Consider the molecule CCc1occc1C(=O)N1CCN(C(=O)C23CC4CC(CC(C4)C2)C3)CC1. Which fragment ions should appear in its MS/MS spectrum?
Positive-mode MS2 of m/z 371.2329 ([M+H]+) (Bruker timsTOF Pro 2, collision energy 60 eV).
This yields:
(77.039 4) (C6H5+)
(79.055 9) (C6H7+)
(81.071 3) (C6H9+)
(91.055 3)
(93.071 14) (C7H9+)
(107.086 11) (C8H11+)
(123.045 10) (C7H7O2+)
(135.117 100) (C10H15+)
CCS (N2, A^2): 194.7
